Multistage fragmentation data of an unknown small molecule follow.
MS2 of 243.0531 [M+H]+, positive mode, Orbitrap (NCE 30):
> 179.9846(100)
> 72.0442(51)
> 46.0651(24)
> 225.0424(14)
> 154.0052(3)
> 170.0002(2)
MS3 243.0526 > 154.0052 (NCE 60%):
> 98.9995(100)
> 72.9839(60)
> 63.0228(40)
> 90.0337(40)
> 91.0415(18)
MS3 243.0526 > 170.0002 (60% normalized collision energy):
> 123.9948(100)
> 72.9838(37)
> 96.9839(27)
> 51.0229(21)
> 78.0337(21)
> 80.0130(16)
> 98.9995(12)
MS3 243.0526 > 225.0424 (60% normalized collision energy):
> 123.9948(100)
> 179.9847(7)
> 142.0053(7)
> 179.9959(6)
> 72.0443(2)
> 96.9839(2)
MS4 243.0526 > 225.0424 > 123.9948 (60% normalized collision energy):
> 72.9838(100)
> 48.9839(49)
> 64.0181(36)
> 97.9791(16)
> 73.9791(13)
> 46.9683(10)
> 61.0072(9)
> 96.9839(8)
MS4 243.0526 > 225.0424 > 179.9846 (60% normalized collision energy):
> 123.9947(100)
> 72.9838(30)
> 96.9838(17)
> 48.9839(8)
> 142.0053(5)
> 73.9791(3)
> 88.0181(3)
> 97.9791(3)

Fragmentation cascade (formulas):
C10H12ClN2O3+ -(C3H7NO2)-> C7H5ClNO+
C10H12ClN2O3+ -(C3H7NO)-> C7H5ClNO2+
C10H12ClN2O3+ -(H2O)-> C10H10ClN2O2+ -(C4H7NO2)-> C6H3ClN+
C10H12ClN2O3+ -(H2O)-> C10H10ClN2O2+ -(C2H7N)-> C8H3ClNO2+
Assigned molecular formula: C10H11ClN2O3
Candidate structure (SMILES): c1(NC(=O)N(C)C)ccc(Cl)c(C(=O)O)c1
